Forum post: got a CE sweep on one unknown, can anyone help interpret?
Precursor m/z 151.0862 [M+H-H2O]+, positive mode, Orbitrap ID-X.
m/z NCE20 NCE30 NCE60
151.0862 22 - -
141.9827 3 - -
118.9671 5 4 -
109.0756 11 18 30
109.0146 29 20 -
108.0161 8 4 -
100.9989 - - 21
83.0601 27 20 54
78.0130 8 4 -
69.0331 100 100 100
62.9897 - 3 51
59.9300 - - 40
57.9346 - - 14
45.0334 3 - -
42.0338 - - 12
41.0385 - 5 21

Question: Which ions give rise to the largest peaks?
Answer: 109.0756 C6H9N2+, 83.0601 C4H7N2+, 69.0331 C4H5O+, 41.0385 C3H5+
Question: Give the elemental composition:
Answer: C8H12N2O2
Question: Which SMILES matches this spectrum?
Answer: Cc1ccn(CC(C)C(=O)O)n1
